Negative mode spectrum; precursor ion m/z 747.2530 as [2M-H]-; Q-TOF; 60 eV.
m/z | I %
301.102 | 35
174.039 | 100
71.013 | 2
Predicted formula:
C19H22N2O4S
Compound:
3-{1-[2-(2-methylphenyl)-1,3-thiazol-4-yl]-N-[(oxolan-2-yl)methyl]formamido}propanoic acid
2D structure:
Cc1ccccc1-c1nc(C(=O)N(CCC(=O)O)CC2CCCO2)cs1
